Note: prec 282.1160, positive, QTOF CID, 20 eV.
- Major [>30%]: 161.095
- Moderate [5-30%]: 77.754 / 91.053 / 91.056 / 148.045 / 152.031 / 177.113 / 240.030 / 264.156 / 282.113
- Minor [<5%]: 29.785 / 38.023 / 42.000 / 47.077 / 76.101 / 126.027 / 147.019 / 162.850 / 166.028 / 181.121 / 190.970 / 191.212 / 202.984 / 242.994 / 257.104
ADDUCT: [M+H]+
FORMULA: C14H19NO3S
PRECURSOR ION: C14H20NO3S+
FRAGMENTS: 177.113 C11H15NO+; 161.095 C11H13O+; 91.053 C7H7+
GROUPS: sulfonamide; benzene ring
SMILES: CC(NS(=O)(=O)C1CC1)C1Oc2ccccc2C1C
NAME: N-[1-(3-methyl-2,3-dihydro-1-benzofuran-2-yl)ethyl]cyclopropanesulfonamide
